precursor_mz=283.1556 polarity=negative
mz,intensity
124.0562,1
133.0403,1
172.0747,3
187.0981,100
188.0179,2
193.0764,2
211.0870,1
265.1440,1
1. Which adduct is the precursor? [M-H]-
2. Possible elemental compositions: C16H28S2 (-1.3 ppm), C15H24O5 (+1.8 ppm), C12H25FO6 (-2.3 ppm), C13H26F2O2S (+2.5 ppm), C16H20N4O (-2.9 ppm); 10 CHNOPSFCl formulas within 5 ppm
3. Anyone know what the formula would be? C16H20N4O
4. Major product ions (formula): 187.0981 C10H11N4-, 172.0747 C9H8N4-
5. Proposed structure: CCc1nc(-c2ccccc2NC(=O)C2CCCC2)n[nH]1
6. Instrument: Orbitrap ID-X
7. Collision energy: NCE 45%
